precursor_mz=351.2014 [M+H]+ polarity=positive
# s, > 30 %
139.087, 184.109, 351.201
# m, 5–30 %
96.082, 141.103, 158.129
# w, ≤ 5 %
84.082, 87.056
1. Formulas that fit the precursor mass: C15H25F3N4O2 (+3.3 ppm), C10H26ClF3N8 (+5.8 ppm), C20H30O3S (+7.3 ppm), C18H22N8 (-7.5 ppm), C12H26N6O6 (+7.8 ppm); 35 CHNOPSFCl formulas within 10 ppm
2. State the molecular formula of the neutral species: C15H25F3N4O2
3. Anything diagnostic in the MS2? 84.082 = tetrahydropyridinium (piperidine type)
4. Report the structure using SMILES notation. NC(=O)CN1CCC(NC(=O)NC2CCCC(C(F)(F)F)C2)CC1
5. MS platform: Bruker timsTOF Pro 2
6. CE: 20/40/60 eV combined
